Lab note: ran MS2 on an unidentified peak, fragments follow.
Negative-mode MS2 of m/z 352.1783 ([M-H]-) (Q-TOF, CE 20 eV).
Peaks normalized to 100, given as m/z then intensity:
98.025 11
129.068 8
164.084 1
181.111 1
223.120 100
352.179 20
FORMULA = C19H23N5O2
SMILES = CC(=O)NC(Cc1c[nH]c2ccccc12)C(=O)N(C)Cc1cnn(C)c1
